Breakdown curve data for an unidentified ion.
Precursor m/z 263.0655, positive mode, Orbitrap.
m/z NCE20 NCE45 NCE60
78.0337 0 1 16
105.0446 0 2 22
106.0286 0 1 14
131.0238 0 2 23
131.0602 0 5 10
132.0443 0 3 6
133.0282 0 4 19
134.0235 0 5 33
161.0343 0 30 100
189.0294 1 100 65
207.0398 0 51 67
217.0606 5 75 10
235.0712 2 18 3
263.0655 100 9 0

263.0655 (C12H11N2O5+) is most intense at low collision energy but is overtaken by 161.0343 (C8H5N2O2+) at high collision energy.
Adduct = [M+H]+
Formula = C12H10N2O5
Class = Diazanaphthalenes / Benzodiazines
Smiles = CCn1nc(C(=O)O)c(=O)c2cc3c(cc21)OCO3
Name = cinoxacin
